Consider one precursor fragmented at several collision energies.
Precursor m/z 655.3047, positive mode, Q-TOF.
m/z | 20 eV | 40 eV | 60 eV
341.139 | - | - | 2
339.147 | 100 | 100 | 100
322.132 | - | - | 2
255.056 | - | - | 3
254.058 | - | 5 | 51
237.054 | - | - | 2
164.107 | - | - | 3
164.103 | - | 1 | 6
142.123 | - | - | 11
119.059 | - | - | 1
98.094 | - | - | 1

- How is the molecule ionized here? [2M+Na]+
- Predicted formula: C13H24N4O3S
- Please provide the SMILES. Cc1nc(S(=O)(=O)NCC(O)CN2CCCCC2)cn1C
